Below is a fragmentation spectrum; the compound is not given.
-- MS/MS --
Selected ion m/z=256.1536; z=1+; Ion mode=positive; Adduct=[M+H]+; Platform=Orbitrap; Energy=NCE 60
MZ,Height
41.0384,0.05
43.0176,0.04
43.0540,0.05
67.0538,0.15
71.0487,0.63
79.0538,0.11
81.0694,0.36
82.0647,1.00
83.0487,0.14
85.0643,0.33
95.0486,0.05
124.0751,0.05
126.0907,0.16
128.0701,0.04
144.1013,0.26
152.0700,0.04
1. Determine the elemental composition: C13H21NO4
2. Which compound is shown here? 2-{1-[2-(oxolan-2-yl)acetyl]piperidin-4-yl}acetic acid
3. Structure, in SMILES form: O=C(O)CC1CCN(C(=O)CC2CCCO2)CC1
